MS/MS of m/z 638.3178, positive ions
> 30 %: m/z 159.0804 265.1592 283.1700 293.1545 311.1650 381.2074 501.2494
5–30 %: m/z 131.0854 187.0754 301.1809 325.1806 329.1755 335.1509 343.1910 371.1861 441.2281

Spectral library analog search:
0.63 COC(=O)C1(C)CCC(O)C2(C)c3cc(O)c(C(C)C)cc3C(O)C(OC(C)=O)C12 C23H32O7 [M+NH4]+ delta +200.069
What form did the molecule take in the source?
[M+NH4]+
Which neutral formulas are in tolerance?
C32H44O12 (+1.1 ppm), C30H49FO8S2 (-2.1 ppm), C28H52Cl2F2N2O2S2 (+3.9 ppm), C27H50F2O9S2 (-4.0 ppm); 296 CHNOPSFCl formulas within 5 ppm
What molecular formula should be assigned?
C32H44O12
MS2 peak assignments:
501.2494 C28H37O8+; 441.2281 C26H33O6+
Compound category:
Diterpenoids
Which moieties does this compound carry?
ester, ketone
Give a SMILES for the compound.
C1(=C)C(OC(C)=O)C(OC(=O)C(C)C)C(=O)C(C)(C)C=CC(C)C(=O)C2(OC(C)=O)CC(C)C(OC(C)=O)C2C1OC(C)=O
MS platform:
Orbitrap ID-X
Which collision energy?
stepped or merged NCE 15/20/60
